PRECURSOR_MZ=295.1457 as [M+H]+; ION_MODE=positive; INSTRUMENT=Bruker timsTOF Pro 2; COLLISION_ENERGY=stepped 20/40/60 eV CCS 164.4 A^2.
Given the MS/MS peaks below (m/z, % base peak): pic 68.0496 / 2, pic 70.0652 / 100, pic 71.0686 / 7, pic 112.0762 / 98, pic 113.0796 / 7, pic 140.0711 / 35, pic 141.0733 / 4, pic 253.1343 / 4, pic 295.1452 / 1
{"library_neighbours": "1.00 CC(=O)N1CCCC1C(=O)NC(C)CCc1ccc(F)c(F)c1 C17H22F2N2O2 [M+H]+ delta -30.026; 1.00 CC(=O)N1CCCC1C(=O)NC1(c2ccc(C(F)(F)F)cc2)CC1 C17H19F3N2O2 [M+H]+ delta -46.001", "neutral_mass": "294.1380", "formula": "C15H19FN2O3", "fragments": "253.1343 C13H18FN2O2+, 140.0711 C7H10NO2+, 112.0762 C6H10NO+, 70.0652 C4H8N+", "smiles": "c1ccc(F)cc1OCCNC(=O)C1CCCN1C(C)=O"}
